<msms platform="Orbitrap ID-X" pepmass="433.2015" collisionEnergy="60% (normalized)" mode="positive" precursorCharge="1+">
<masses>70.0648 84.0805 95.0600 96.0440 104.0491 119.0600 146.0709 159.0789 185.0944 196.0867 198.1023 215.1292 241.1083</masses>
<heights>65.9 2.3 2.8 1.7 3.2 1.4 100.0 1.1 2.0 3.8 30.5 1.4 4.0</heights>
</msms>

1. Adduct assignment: [M+H]+
2. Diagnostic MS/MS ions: 84.0805 = tetrahydropyridinium (piperidine type); 70.0648 = pyrrolinium (proline/pyrrolidine immonium)
3. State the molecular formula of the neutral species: C20H28N6O3S
4. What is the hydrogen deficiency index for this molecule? 10
5. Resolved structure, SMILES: CCS(=O)(=O)N1CCC(NC(=O)N2CCCC2c2nc(-c3ccccc3)n[nH]2)CC1
